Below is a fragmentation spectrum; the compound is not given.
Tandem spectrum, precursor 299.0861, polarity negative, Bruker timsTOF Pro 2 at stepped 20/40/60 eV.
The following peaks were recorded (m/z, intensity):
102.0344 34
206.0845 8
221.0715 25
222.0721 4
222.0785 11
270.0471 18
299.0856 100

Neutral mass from [M-H]-: 299.0861 + 1.0073 = 300.0934 Da.
Formula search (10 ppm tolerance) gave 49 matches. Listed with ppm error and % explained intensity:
C14H10F2N6 -0.4 ppm, 100%
C16H16N2O2S +0.4 ppm, 100%
C13H14F2N2O4 +4.0 ppm, 100%
C11H11F3N6O -4.2 ppm, 100%
C13H15ClF2N4 -6.5 ppm, 100%
Fragment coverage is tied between C16H16N2O2S and C14H10F2N6; the assignment is C16H16N2O2S (+0.4 ppm, RDBE 10).
Product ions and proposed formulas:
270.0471 C14H10N2O2S-, loss of C2H5
206.0845 C14H10N2-, loss of C2H5O2S
102.0344 C7H4N-, loss of C9H11NO2S
Here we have 4-({[4-(ethanesulfonyl)phenyl]amino}methyl)benzonitrile, C16H16N2O2S, whose SMILES is N(Cc1ccc(C#N)cc1)c1ccc(S(=O)(=O)CC)cc1.
